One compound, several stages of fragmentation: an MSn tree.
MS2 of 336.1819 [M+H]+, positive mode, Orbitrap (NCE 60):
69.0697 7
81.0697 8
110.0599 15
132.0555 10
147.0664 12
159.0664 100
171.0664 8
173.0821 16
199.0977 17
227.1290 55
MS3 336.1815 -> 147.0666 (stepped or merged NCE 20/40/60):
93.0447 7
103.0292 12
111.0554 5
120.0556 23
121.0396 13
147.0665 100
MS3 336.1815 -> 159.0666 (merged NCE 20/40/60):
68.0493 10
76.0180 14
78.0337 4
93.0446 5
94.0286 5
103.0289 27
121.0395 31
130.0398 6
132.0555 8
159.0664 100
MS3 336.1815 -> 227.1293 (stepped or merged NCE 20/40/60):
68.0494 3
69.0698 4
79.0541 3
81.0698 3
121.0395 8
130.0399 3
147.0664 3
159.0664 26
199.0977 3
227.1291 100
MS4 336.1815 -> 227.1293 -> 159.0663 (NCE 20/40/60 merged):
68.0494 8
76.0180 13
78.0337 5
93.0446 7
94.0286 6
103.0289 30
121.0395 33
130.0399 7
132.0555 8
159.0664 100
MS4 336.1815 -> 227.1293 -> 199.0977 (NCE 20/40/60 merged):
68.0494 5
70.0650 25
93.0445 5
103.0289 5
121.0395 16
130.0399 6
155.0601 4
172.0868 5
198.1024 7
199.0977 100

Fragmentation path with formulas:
C19H22N5O+ -(C12H15NO)-> C7H7N4+
C19H22N5O+ -(C11H15NO)-> C8H7N4+
C19H22N5O+ -(C6H7NO)-> C13H15N4+ -(C5H8)-> C8H7N4+
C19H22N5O+ -(C6H7NO)-> C13H15N4+ -(C2H4)-> C11H11N4+
Q: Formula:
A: C19H21N5O
Q: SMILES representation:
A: Cc1cc(OCC2CCN(c3ncnc4ncccc34)CC2)ccn1
